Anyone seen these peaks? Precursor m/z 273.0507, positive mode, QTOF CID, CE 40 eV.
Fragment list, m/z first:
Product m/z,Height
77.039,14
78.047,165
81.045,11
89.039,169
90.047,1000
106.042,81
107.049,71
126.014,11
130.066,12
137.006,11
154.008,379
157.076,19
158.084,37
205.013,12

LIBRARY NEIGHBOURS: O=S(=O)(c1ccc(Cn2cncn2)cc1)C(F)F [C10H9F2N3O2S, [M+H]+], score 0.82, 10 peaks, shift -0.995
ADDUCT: [M+H]+
CANDIDATE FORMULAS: C11H10F2N2O2S (+1.2 ppm), C6H11ClF2N6S (+4.3 ppm), C6H13FN4O3S2 (+7.8 ppm); 39 CHNOPSFCl formulas within 10 ppm
FORMULA: C11H10F2N2O2S
GROUPS: sulfone; benzene ring; pyrazole
SMILES: n1(Cc2ccc(S(=O)(=O)C(F)F)cc2)cccn1
